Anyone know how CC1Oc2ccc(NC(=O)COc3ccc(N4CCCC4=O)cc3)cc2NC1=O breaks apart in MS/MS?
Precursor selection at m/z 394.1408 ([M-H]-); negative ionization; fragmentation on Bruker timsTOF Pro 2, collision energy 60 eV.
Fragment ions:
intense (above 30% of base peak) | 176.073 [C10H10NO2-]
moderate (5-30%) | 107.039 [C6H5NO-]	109.051
faint (below 5%) | 108.053	134.058
Ion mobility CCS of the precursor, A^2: 210.8
